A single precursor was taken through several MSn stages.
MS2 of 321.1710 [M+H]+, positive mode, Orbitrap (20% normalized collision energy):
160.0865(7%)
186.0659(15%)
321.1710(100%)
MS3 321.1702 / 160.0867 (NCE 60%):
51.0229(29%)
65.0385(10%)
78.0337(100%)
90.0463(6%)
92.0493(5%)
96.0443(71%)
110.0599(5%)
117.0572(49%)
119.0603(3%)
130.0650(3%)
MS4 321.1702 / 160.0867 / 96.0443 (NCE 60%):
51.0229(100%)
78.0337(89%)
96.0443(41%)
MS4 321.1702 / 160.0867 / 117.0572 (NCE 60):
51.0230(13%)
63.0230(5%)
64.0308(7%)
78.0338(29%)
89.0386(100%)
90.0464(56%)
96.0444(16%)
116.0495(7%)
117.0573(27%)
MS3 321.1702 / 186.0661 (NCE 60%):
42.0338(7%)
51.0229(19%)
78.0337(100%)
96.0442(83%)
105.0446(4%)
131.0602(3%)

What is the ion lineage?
C19H21N4O+, minus C10H11NO gives C9H10N3+, minus CH3N2 gives C8H7N+
C19H21N4O+, minus C9H13N gives C10H8N3O+
Predicted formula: C19H20N4O
Predicted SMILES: Cc1cc(C)c(NC(=O)c2cnn(-c3ccccn3)c2C)c(C)c1
